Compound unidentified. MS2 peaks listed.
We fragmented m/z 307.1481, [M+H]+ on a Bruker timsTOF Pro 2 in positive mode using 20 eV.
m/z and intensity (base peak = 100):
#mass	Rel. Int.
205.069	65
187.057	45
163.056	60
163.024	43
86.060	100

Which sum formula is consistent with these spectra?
C16H22N2O2S
Identify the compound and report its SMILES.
CC(C)=CCSc1ccccc1C(=O)NCCCC(N)=O
